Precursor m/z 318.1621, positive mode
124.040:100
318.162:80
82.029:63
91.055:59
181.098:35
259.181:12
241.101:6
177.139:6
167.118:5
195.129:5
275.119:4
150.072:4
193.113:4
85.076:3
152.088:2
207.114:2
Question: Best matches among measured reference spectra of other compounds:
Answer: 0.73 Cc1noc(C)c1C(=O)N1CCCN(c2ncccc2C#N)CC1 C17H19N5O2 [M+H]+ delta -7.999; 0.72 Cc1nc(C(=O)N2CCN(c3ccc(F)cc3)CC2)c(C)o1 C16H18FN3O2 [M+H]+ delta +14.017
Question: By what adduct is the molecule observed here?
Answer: [M+H]+
Question: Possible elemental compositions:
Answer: C17H20FN3O2 (+2.7 ppm), C13H26ClF2NO3 (-6.6 ppm), C14H24FN3O2S (-7.9 ppm); 31 CHNOPSFCl formulas within 10 ppm
Question: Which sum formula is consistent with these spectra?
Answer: C17H20FN3O2
Question: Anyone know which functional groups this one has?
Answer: amide; aniline nitrogen; benzene ring; aryl fluoride
Question: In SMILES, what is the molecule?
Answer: Cc1noc(C)c1C(=O)N1CCCN(c2ccc(F)cc2)CC1
Question: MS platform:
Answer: Bruker timsTOF Pro 2
Question: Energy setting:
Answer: stepped 20/40/60 eV
Question: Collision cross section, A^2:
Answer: 171.1
